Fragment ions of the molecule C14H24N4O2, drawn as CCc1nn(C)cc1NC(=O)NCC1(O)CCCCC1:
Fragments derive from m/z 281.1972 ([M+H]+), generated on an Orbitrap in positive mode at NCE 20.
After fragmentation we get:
[95.086,0.04] = C7H11+, [112.112,0.54] = C7H14N+, [130.123,0.12] = C7H16NO+,
[152.082,1.00] = C7H10N3O+, [263.187,0.24] = C14H23N4O+, [281.197,0.85] = C14H25N4O2+
